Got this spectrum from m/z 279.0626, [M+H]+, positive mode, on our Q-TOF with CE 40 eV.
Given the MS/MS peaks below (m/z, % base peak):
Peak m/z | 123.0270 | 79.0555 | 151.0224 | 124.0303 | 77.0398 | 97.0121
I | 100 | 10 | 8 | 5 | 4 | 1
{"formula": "C13H14N2OS2", "smiles": "Cc1nc(NC(=O)c2sccc2C2CC2)sc1C"}
